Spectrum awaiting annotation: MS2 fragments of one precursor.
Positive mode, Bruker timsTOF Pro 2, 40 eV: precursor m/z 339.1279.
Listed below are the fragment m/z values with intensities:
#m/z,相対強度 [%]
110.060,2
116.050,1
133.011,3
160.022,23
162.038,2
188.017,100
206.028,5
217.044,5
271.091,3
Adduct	[M+H]+
Formula	C18H18N4OS
Smiles	O=C(c1nc(-c2ccccc2)cs1)N1CCC(n2cccn2)CC1
